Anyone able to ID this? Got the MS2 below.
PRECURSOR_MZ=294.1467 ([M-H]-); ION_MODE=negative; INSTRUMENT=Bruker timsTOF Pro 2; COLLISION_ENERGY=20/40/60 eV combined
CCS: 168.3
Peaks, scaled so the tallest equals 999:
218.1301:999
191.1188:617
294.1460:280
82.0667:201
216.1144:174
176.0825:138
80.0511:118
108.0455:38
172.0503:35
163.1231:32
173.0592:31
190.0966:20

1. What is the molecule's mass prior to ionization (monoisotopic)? 295.1532
2. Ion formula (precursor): C14H20N3O4-
3. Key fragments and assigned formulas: 218.1301 C12H16N3O-, 191.1188 C11H15N2O-, 82.0667 C5H8N-
4. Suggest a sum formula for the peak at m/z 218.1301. C12H16N3O-
5. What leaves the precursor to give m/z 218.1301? C2H4O3
6. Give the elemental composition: C14H21N3O4
7. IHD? 6
8. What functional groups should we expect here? carboxylic acid; amide; methoxy; pyrrolidine; pyrazole
9. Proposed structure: CCCn1cc(C(=O)N2CCCC2(COC)C(=O)O)cn1
